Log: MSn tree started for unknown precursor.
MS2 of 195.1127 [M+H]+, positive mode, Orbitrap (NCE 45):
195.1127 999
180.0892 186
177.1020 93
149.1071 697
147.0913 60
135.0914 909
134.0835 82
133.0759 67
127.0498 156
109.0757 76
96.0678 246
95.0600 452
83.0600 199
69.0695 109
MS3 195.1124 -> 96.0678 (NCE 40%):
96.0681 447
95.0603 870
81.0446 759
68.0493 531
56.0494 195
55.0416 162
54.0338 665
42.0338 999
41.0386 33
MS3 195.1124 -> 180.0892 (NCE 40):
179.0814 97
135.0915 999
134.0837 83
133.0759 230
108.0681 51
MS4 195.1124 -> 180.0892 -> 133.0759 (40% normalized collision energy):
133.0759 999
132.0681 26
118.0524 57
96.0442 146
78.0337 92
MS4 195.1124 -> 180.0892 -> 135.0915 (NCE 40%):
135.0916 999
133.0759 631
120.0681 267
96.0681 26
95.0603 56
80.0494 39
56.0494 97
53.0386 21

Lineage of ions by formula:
C10H15N2O2+ -(C5H7O2)-> C5H8N2+
C10H15N2O2+ -(CH3)-> C9H12N2O2+ -(CH3O2)-> C8H9N2+
C10H15N2O2+ -(CH3)-> C9H12N2O2+ -(CHO2)-> C8H11N2+
From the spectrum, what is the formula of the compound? C10H14N2O2
Which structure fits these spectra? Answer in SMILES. Cc1cn2c(n1)C(C)CC(C(=O)O)C2
